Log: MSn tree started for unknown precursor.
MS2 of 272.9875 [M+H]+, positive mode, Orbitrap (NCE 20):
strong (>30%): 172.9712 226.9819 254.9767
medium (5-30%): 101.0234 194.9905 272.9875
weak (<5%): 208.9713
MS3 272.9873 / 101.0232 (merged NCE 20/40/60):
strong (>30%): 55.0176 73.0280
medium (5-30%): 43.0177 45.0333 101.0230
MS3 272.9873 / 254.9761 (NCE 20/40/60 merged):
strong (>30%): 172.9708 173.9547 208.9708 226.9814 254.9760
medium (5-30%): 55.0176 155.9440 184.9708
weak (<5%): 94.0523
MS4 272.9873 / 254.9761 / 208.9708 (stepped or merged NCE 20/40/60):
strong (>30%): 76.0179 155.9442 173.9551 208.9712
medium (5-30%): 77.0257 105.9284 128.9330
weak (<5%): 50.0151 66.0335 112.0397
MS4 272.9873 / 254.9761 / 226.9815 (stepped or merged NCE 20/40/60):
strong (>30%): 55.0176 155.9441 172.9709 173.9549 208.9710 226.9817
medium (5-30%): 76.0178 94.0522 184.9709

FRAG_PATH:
C9H10BrN2O3+, minus C5H5BrN2 gives C4H5O3+
C9H10BrN2O3+, minus H2O gives C9H8BrN2O2+, minus CH2O2 gives C8H6BrN2+
C9H10BrN2O3+, minus H2O gives C9H8BrN2O2+, minus CO gives C8H8BrN2O+
Formula	C9H9BrN2O3
Smiles	O=C(O)CCC(=O)Nc1ccc(Br)cn1
Name	Bikinin
